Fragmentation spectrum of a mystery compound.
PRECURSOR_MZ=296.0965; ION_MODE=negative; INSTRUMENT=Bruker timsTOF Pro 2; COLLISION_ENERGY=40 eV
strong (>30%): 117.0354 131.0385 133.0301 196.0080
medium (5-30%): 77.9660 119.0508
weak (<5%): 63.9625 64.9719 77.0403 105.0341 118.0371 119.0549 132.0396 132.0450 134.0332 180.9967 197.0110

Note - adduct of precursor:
[M-H]-
Best-matching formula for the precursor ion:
C14H18NO4S-
Calculated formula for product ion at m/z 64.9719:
HO2S-
What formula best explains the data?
C14H19NO4S
Anyone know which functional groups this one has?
alcohol, sulfonamide, benzene ring, furan
Resolved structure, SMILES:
CC(C)CC(CO)NS(=O)(=O)c1cc2ccccc2o1
